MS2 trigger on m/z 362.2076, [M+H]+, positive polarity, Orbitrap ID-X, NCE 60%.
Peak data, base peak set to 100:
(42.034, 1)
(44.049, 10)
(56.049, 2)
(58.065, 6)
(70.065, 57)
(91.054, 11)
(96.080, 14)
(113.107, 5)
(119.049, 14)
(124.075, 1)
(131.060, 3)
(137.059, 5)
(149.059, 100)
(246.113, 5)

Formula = C19H27N3O4
Smiles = O=C(NC1CCN(CC(=O)N(C)C)CC1)C(C)c1ccc2c(c1)OCO2
